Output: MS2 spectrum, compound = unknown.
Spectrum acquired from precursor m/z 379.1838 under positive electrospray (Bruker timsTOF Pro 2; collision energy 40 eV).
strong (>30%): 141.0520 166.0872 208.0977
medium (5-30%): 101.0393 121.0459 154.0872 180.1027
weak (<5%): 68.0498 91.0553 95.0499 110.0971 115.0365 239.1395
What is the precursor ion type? [M+H]+. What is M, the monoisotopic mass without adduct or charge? 378.1755. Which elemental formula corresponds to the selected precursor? C20H25F2N2O3+. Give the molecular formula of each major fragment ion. 208.0977 C11H14NO3+, 141.0520 C8H7F2+. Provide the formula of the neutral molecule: C20H24F2N2O3. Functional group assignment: amide, imide, benzene ring, aryl fluoride. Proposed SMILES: CC(c1ccc(F)c(F)c1)N(C)C(=O)CCN1C(=O)C2CCCCC2C1=O.
